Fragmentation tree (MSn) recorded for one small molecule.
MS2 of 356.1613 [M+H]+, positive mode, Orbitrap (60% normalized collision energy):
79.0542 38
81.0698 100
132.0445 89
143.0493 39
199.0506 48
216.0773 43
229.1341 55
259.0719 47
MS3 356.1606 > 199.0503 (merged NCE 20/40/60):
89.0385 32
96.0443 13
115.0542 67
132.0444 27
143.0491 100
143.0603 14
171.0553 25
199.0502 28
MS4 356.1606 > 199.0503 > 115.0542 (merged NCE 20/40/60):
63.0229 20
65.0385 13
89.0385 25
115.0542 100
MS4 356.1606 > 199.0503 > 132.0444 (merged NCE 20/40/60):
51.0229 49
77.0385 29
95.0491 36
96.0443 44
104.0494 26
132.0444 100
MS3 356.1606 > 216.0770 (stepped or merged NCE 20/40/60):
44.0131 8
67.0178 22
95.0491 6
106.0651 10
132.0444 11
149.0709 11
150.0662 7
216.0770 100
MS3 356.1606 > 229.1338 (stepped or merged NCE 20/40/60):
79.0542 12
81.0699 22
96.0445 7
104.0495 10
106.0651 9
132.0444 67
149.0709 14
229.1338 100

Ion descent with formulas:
C19H22N3O4+ -(C8H15NO2)-> C11H7N2O2+
C19H22N3O4+ -(C8H12O2)-> C11H10N3O2+
{"formula": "C19H21N3O4", "smiles": "COC(=O)Cc1cc(=O)n(-c2ccc(C(=O)N3C4CCC3CC4)cc2)[nH]1"}
